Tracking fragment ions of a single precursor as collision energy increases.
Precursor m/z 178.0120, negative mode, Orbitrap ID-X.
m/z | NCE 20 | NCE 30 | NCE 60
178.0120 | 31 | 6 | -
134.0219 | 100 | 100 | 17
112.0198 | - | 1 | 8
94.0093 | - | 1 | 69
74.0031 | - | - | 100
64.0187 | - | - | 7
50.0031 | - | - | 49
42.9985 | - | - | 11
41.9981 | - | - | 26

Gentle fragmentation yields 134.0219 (C5H3F3N-) as the main ion, while stronger fragmentation makes 74.0031 (C5N-) the main ion.
adduct: [M-H]-
fragments: 134.0219 C5H3F3N-; 94.0093 C5HFN-; 74.0031 C5N-
formula: C6H4F3NO2
smiles: O=C(O)c1ccc(C(F)(F)F)[nH]1
